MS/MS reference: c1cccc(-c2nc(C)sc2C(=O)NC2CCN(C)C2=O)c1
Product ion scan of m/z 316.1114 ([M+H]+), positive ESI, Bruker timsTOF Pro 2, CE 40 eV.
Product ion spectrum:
s (above 30% of base peak)	202.033 [C11H8NOS+]; 133.011
m (5-30%)	245.075 [C13H13N2OS+]; 176.054 [C10H10NS+]; 174.038 [C10H8NS+]; 161.006; 135.027
w (below 5%)	89.040
CCS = 174.6
